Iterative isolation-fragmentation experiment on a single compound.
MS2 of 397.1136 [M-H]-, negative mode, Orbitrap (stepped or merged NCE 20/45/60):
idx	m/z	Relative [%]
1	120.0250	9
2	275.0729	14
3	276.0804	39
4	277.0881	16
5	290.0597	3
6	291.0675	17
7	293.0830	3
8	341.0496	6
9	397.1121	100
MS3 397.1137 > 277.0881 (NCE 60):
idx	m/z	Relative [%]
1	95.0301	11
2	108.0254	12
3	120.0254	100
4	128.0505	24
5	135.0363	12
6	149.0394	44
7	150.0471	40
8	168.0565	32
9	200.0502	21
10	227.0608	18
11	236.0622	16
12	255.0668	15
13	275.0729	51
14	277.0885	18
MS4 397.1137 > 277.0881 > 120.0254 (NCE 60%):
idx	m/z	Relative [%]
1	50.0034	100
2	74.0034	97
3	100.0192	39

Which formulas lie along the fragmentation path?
C20H18FN4O2S- -(C4H8O2S)-> C16H10FN4- -(C9H7N3)-> C7H3FN-
- Identify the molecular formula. C20H19FN4O2S
- Compound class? Quinolines and derivatives / Aminoquinolines and derivatives
- Structure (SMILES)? CC(C)(C)S(=O)(=O)c1ccc2nccc(Nc3n[nH]c4ccc(F)cc34)c2c1
